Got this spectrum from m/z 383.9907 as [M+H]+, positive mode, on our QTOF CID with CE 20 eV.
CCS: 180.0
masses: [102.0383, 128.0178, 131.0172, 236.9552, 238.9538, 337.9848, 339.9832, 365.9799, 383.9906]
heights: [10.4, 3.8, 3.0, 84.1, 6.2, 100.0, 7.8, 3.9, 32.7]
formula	C15H14BrNO4S
groups	carboxylic acid; amide; thioether; benzene ring; furan; aryl bromide
smiles	Cc1c(C(=O)NC2(C(=O)O)CCSC2)oc2ccc(Br)cc12
